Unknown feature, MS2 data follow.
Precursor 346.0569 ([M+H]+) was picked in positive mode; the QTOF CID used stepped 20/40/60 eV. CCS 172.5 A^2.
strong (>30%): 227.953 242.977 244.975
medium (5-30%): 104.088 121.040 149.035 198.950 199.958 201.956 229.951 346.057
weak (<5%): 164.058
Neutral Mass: 345.0488
Precursor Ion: C13H18BrFN3O2+
Fragments: 242.977 C8H8BrN2O2+; 227.953 C7H5BrN2O2+; 199.958 C6H5BrN2O+; 198.950 C6H4BrN2O+; 104.088 C5H11FN+
Formula: C13H17BrFN3O2
Rdbe: 6
Groups: methoxy; urea; pyridine; pyrrolidine; aryl bromide
Smiles: COc1ncc(NC(=O)N2CCC(CF)C2)c(C)c1Br
